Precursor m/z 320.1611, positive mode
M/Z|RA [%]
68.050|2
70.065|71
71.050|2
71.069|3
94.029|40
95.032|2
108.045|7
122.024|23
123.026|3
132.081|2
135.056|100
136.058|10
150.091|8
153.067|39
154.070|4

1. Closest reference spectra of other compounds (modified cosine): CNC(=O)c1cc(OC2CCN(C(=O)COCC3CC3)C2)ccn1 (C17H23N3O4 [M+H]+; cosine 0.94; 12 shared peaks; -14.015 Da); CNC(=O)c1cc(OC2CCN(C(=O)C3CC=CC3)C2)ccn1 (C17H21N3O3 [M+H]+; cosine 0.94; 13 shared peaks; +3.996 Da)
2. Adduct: [M+H]+
3. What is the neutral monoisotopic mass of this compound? 319.1532
4. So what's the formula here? C16H21N3O4
5. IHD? 8
6. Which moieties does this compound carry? amide, alcohol, pyridine, pyrrolidine
7. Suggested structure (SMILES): CNC(=O)c1cc(OC2CCN(C(=O)C3(O)CCC3)C2)ccn1
8. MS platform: Bruker timsTOF Pro 2
9. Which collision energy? 40 eV
10. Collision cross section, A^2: 168.5
